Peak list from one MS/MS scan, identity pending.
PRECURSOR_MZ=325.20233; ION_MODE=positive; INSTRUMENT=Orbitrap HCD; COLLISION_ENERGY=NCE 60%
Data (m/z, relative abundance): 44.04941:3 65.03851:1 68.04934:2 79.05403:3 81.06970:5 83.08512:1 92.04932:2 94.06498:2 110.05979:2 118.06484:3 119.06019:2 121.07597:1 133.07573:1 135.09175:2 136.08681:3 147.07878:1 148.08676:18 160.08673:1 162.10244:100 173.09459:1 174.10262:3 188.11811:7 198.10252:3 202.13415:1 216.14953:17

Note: [M+H]+ assumed; M = 325.20233 - 1.0073 = 324.1951 Da.
Taking C19H24N4O from the 13 candidates at 5 ppm (+0.1 ppm error, RDBE 10).
Breaking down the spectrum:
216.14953 C13H18N3+, loss of C6H7NO
188.11811 C11H14N3+, loss of C8H11NO
162.10244 C9H12N3+, loss of C10H13NO
148.08676 C8H10N3+, loss of C11H15NO
136.08681 C7H10N3+, loss of C12H15NO
81.06970 C6H9+, loss of C13H16N4O
79.05403 C6H7+, loss of C13H18N4O
Cleaved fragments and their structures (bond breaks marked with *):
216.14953 *CC1CCCN(c2cc(C3CC3)ncn2)C1
188.11811 *CCCN(C*)c1cc(C2CC2)ncn1
136.08681 *N(*)c1cc(C2CC2)ncn1
Output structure C1CC1c1cc(N2CCCC(COc3cccc(C)n3)C2)ncn1, formula C19H24N4O.
